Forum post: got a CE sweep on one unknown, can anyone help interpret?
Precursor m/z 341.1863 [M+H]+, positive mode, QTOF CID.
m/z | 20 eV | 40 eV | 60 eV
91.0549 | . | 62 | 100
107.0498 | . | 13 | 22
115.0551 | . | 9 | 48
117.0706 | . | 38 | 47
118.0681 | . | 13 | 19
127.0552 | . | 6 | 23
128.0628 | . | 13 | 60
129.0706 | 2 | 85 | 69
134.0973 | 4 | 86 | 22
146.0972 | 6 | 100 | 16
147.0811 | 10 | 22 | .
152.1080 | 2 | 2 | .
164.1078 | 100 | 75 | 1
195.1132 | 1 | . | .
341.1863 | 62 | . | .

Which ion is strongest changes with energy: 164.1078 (C10H14NO+) at the low end, 91.0549 (C7H7+) at the high end.
- What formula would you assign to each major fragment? 164.1078 C10H14NO+, 147.0811 C10H11O+, 146.0972 C10H12N+, 134.0973 C9H12N+, 129.0706 C10H9+, 128.0628 C10H8+, 127.0552 C10H7+, 117.0706 C9H9+
- Formula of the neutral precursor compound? C20H24N2O3
- Assigned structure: O=C(NCCCc1ccc(O)cc1)NC1CCOC1c1ccccc1
